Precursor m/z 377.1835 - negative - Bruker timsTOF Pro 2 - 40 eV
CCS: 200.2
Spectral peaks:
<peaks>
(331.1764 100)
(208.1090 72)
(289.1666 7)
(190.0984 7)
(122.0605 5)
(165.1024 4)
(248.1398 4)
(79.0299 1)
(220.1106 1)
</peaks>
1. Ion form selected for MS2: [M+HCOO]-
2. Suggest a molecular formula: C17H24N4O3
3. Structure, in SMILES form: Cn1cc(C(=O)NC2CC(=O)N(C3CC3)C2)c(C2CCOCC2)n1
